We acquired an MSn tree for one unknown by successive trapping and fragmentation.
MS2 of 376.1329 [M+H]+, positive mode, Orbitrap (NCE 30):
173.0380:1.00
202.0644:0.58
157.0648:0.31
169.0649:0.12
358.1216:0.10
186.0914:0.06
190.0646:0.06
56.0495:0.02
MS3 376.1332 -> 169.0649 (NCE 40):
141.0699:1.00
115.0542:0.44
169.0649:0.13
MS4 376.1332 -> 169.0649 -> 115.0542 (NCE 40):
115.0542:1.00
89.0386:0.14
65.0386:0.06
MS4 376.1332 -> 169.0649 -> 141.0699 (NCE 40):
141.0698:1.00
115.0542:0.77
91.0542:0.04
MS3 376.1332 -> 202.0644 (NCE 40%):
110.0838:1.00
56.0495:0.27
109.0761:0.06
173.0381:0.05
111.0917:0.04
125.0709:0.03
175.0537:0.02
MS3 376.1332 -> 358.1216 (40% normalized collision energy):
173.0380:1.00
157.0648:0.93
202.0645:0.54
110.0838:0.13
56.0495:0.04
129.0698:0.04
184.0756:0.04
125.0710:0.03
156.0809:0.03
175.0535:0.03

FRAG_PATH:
C18H22N3O4S+ -(C6H13N3O3S)-> C12H9O+ -(C3H2O)-> C9H7+
C18H22N3O4S+ -(C6H13N3O3S)-> C12H9O+ -(CO)-> C11H9+
C18H22N3O4S+ -(C11H10O2)-> C7H12N3O2S+
C18H22N3O4S+ -(H2O)-> C18H20N3O3S+
1. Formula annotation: C18H21N3O4S
2. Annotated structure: Cc1nn(C)c(C)c1S(=O)(=O)N1CCC2(CC1)OC(=O)c1ccccc12
